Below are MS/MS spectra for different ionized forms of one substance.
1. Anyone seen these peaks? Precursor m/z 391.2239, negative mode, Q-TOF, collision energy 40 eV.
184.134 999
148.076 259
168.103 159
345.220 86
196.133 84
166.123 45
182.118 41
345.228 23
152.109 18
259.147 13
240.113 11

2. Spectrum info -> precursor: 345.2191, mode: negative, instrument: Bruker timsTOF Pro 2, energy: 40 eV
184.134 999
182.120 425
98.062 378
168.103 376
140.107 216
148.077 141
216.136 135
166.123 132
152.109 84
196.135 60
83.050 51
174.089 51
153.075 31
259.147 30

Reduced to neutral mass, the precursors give 346.2257 from 391.2239 as [M+HCOO]-; 346.2264 from 345.2191 as [M-H]-.
What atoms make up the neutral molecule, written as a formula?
C20H30N2O3
Identify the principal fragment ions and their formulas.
from the [M-H]- precursor, 184.134 C10H18NO2-; 182.120 C10H16NO2-; 168.103 C9H14NO2-; 140.107 C8H14NO-; 98.062 C5H8NO-
Give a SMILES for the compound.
Cc1cc(C)cc(C(=O)N2CCCC(C(=O)NC(C)(C)C(C)O)C2)c1
